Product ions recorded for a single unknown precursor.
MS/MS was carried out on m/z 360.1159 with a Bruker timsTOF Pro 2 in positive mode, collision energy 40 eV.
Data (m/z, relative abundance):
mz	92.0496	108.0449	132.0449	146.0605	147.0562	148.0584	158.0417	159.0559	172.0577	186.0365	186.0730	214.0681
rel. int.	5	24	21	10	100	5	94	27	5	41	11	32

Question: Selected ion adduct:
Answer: [M+H]+
Question: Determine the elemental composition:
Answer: C18H15F2N3O3
Question: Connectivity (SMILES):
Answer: O=C(CCn1ncc(=O)c2ccccc21)Nc1ccc(OC(F)F)cc1
